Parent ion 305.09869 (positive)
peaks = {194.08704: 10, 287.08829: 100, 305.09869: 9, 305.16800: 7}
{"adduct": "[M+H]+", "neutral_mass": "304.0915", "formula": "C12H20N2O3S2", "precursor_ion": "C12H21N2O3S2+", "fragments": "287.08829 C12H19N2O2S2+, 194.08704 C10H14N2S+", "instrument": "Orbitrap ID-X", "collision_energy": "15% (normalized)"}
